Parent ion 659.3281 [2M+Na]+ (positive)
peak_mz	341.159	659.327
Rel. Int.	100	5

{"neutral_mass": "318.1692", "formula": "C16H22N4O3", "instrument": "Bruker timsTOF Pro 2", "collision_energy": "20 eV", "ccs": "259.2"}
